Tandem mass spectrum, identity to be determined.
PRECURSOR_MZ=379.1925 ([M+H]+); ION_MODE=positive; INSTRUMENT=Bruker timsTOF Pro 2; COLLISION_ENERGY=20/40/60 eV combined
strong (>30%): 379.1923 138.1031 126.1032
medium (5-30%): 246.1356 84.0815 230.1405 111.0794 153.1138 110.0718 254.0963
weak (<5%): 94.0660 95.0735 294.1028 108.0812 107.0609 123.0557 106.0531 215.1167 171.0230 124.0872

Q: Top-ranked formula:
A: C17H26N6O2S
Q: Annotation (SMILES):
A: CC(C)c1nnc(CNc2ccc(S(=O)(=O)N3CCCCC3)cn2)n1C
